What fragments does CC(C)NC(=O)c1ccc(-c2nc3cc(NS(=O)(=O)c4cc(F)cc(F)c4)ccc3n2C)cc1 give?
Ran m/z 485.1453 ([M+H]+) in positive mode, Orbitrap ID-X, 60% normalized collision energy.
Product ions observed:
{"ms2": [[251.092, 8.0], [266.116, 18.9], [293.139, 37.0, "C17H17N4O+"], [308.163, 100.0]]}
